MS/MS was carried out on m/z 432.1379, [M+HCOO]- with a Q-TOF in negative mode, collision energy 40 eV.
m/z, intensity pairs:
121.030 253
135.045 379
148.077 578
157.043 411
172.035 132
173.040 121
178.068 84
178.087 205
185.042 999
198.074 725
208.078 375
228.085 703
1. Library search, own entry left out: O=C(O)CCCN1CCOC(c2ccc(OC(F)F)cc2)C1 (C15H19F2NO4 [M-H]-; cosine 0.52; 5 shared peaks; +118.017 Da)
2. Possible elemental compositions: C20H19F2N3O3 (+0.6 ppm), C15H22F5N3OS (-1.7 ppm), C17H23ClF5NO (+2.2 ppm), C16H28Cl2FNO4 (+4.5 ppm), C18H21N5O3S (+8.2 ppm); 110 CHNOPSFCl formulas within 10 ppm
3. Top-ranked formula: C20H19F2N3O3
4. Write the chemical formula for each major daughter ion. 228.085 C11H12F2NO2-; 208.078 C11H11FNO2-; 198.074 C10H10F2NO-; 185.042 C9H7F2O2-; 178.087 C10H12NO2-; 148.077 C9H10NO-; 135.045 C8H7O2-; 121.030 C7H5O2-
5. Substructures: nitrile, urea, benzene ring, morpholine
6. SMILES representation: N#Cc1cccc(CNC(=O)N2CCOC(c3cccc(OC(F)F)c3)C2)c1
7. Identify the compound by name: N-[(3-cyanophenyl)methyl]-2-[3-(difluoromethoxy)phenyl]morpholine-4-carboxamide
